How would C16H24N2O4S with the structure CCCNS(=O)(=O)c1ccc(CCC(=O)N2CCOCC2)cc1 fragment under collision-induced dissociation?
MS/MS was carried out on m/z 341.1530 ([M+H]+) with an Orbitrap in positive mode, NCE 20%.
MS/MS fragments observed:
strong (>30%): 88.075 341.154
medium (5-30%): 86.060 133.065 218.118 234.113 282.080
weak (<5%): 58.065 176.107 300.091
